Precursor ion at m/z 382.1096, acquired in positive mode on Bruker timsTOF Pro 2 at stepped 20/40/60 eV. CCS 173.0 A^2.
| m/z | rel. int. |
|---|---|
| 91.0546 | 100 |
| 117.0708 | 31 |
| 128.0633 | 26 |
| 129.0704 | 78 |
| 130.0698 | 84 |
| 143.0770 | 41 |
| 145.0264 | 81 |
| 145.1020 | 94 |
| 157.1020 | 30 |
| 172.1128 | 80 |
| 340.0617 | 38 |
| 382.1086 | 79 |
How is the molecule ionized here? [M+H-H2O]+. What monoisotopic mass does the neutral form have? 399.1116. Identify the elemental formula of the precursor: C19H19F3NO2S+. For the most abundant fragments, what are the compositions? 340.0617 C16H13F3NO2S+, 145.0264 C7H4F3+, 91.0546 C7H7+. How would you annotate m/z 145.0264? C7H4F3+. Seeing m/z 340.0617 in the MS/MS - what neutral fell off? C3H6. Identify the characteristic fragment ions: 91.0546 = benzyl/tropylium. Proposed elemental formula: C19H20F3NO3S. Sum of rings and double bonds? 9. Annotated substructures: alcohol, sulfonamide, benzene ring, trifluoromethyl. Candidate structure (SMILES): FC(F)(F)c1ccccc1S(=O)(=O)N(Cc1ccccc1)C(CO)C1CC1. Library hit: N-benzyl-N-(1-cyclopropyl-2-hydroxyethyl)-2-(trifluoromethyl)benzene-1-sulfonamide.
